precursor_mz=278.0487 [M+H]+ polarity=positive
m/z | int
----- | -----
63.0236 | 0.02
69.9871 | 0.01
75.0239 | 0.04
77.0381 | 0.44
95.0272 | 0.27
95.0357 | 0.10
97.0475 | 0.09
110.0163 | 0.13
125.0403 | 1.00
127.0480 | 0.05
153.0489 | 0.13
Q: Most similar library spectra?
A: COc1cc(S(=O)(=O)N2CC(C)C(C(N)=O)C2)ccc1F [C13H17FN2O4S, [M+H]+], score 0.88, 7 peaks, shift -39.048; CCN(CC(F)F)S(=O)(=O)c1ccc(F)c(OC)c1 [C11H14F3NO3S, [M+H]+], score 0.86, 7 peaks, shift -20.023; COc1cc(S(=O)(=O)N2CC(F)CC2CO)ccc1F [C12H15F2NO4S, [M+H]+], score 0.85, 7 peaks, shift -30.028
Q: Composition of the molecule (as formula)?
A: C10H12FNO5S
Q: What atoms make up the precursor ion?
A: C10H13FNO5S+
Q: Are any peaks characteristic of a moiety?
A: 77.0381 = phenyl
Q: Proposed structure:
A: COc1cc(S(=O)(=O)N(C)CC(=O)O)ccc1F
Q: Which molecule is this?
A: 2-(N-methyl-4-fluoro-3-methoxybenzenesulfonamido)acetic acid
Q: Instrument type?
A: Bruker timsTOF Pro 2
Q: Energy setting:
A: 40 eV
Q: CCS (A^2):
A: 153.6
